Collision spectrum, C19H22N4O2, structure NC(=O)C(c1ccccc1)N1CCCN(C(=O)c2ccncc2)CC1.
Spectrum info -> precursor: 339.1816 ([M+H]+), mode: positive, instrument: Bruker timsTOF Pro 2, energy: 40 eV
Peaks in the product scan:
106.065 | 1000 = C7H8N+
106.029 | 375 = C6H4NO+
175.087 | 338 = C10H11N2O+
189.103 | 219 = C11H13N2O+
134.060 | 208 = C8H8NO+
294.161 | 167 = C18H20N3O+
79.054 | 135 = C6H7+
163.087 | 128 = C9H11N2O+
206.129 | 75 = C11H16N3O+
190.100 | 74
91.054 | 63 = C7H7+
161.071 | 47 = C9H9N2O+
146.096 | 43 = C10H12N+
78.034 | 41 = C5H4N+
266.165 | 36 = C17H20N3+
CCS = 180.7
